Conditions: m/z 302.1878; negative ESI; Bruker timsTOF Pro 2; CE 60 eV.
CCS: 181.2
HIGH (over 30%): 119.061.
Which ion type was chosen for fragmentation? [M-H]-. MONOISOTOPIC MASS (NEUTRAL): 303.1947. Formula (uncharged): C17H25N3O2. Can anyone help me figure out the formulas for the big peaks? 119.061 C7H7N2-. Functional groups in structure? amide, alcohol, pyrimidine. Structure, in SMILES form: C1CCC(O)(C(C)(C)CNC(=O)c2cnc(C3CC3)nc2)C1. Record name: 2-cyclopropyl-N-[2-(1-hydroxycyclopentyl)-2-methylpropyl]pyrimidine-5-carboxamide.
